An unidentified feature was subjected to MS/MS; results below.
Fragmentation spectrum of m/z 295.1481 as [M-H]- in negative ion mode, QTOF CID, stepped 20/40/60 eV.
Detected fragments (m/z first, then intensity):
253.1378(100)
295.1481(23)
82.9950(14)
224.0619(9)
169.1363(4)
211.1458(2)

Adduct [M-H]- -> M = 295.1481 + 1.0073 = 296.1554 Da
Taking C15H24N2O2S from the 25 candidates at 10 ppm (-1.6 ppm error, RDBE 5).
Observed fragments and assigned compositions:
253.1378 C13H21N2OS-, loss of ketene (C2H2O)
224.0619 C10H12N2O2S-, loss of C5H11
169.1363 C9H17N2O-, loss of C6H6OS
82.9950 C4H3S-, loss of C11H20N2O2
Fragment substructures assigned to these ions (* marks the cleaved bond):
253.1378 *N(C)CC(=O)NC(c1cccs1)C(CC)CC
224.0619 *C(NC(=O)CN(C)C(C)=O)c1cccs1
169.1363 *C(NC(=O)CN(*)C)C(CC)CC
82.9950 *c1cccs1
Output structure CCC(CC)C(NC(=O)CN(C)C(C)=O)c1cccs1, formula C15H24N2O2S.
